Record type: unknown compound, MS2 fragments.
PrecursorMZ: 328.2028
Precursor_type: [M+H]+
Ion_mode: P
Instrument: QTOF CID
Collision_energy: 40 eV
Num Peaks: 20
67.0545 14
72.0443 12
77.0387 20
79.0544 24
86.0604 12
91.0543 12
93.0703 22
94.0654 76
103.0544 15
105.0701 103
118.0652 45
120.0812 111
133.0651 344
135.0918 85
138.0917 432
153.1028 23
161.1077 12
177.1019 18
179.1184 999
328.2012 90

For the [M+H]+ case the neutral comes to 328.2028 - 1.0073 = 327.1955 Da.
10 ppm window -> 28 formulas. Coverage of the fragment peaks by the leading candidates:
C16H26FN3O3 -0.9 ppm, 100%
C19H25N3O2 +2.6 ppm, 100%
C12H22FN9O +7.3 ppm, 100%
Candidate C19H25N3O2 preferred (+2.6 ppm, RDBE 9); candidates such as C16H26FN3O3 achieve the same coverage only with more heteroatom kinds.
Major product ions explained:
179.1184 C10H15N2O+, loss of C9H11NO
138.0917 C8H12NO+, loss of C11H14N2O
133.0651 C9H9O+, loss of C10H17N3O
120.0812 C8H10N+, loss of C11H16N2O2
105.0701 C8H9+, loss of C11H17N3O2
Confirmed: Cc1cccc(C)c1C(=O)NC1CCc2c(nc(C)n2CCO)C1 (C19H25N3O2).
